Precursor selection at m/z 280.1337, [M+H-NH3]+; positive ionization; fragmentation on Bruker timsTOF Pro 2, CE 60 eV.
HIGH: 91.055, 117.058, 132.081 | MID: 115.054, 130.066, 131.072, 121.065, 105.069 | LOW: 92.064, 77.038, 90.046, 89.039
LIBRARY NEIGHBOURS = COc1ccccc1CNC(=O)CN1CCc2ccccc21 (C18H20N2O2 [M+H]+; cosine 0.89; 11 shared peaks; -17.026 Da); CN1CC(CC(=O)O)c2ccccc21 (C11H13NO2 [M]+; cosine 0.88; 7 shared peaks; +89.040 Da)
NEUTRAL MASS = 296.1525
CANDIDATE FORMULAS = C12H26Cl2N4 (-1.6 ppm), C18H20N2O2 (+1.7 ppm), C13H20F4N2O (+6.1 ppm); 25 CHNOPSFCl formulas within 10 ppm
FORMULA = C18H20N2O2
PRECURSOR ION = C18H18NO2+
FRAGMENTS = 132.081 C9H10N+; 117.058 C8H7N+; 91.055 C7H7+
DIAGNOSTIC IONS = 91.055 = benzyl/tropylium
SMILES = c1ccc(OC)c(CC(=O)NC2Cc3ccccc3C2N)c1
